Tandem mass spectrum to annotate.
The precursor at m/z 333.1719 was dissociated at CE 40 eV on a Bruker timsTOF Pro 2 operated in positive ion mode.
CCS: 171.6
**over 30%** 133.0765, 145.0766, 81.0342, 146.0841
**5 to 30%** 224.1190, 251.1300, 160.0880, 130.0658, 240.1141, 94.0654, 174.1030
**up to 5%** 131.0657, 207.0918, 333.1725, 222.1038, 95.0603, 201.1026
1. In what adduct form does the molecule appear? [M+H]+
2. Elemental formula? C20H20N4O
3. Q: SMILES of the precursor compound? Cc1nc2ccccn2c1CN(Cc1cccnc1)Cc1ccco1
